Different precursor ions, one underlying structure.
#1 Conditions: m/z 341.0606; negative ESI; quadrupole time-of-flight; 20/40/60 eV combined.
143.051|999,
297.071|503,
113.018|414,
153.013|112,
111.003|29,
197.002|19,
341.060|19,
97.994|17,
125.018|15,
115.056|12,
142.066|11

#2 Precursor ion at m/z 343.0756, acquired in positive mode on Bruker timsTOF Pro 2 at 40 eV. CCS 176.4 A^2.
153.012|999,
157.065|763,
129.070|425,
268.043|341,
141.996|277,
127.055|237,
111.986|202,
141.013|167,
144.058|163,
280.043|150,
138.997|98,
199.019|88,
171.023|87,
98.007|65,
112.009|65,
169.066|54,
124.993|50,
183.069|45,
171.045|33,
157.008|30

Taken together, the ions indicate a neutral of 342.0679 from 341.0606 as [M-H]-, 342.0683 from 343.0756 as [M+H]+.
{"formula": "C17H14N2O4S", "fragments": "from the [M-H]- precursor, 297.071 C16H13N2O2S-, 153.013 C6H5N2OS-, 143.051 C10H7O-, 113.018 C4H5N2S-", "smiles": "O=C(COc1cccc2ccccc12)NCc1nc(C(=O)O)cs1"}
